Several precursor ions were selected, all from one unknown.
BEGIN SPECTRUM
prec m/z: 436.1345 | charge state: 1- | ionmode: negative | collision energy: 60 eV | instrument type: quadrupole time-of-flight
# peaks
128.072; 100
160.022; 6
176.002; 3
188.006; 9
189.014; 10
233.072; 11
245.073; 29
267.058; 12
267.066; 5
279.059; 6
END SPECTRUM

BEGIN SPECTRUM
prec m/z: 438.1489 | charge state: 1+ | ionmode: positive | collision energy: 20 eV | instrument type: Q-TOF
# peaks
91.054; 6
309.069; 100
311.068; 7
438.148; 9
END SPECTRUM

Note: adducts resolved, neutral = 437.1418 from 436.1345 as [M-H]-, 437.1416 from 438.1489 as [M+H]+.
formula: C23H23N3O4S
fragments: from the [M-H]- precursor, 267.058 C15H11N2OS-; 233.072 C15H9N2O-; 189.014 C9H5N2OS-; 188.006 C9H4N2OS-; 128.072 C6H10NO2-
smiles: n1(Cc2ccccc2)c(SCC(=O)N2CCC(C(=O)O)CC2)nc2ccccc2c1=O
